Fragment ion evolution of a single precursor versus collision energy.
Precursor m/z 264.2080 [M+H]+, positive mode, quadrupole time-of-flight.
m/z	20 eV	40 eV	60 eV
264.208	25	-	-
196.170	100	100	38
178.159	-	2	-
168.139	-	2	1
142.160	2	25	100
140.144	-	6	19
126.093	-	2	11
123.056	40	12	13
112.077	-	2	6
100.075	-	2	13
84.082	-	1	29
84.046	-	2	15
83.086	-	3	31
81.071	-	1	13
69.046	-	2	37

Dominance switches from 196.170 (C12H22NO+) to 142.160 (C9H20N+) across the collision energy range.
Major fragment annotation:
196.170 C12H22NO+; 142.160 C9H20N+; 140.144 C9H18N+; 126.093 C7H12NO+; 123.056 C6H7N2O+; 100.075 C5H10NO+; 84.082 C5H10N+; 84.046 C4H6NO+
What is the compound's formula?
C15H25N3O
What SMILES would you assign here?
CC(C)C1CCCN(C(=O)CCn2cccn2)CC1
